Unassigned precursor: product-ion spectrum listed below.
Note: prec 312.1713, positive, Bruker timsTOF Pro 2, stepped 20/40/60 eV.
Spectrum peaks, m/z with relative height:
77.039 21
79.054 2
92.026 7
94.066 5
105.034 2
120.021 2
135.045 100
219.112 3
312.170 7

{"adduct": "[M+H]+", "neutral_mass": "311.1634", "precursor_ion": "C18H22N3O2+", "diagnostic_ions": "135.045 = methylenedioxybenzyl or methoxybenzoyl; 77.039 = phenyl", "formula": "C18H21N3O2", "groups": "amide, methoxy, tertiary amine, benzene ring, pyridine, piperazine", "smiles": "COc1ccccc1C(=O)N1CCN(Cc2cccnc2)CC1", "name": "1-(2-methoxybenzoyl)-4-[(pyridin-3-yl)methyl]piperazine"}
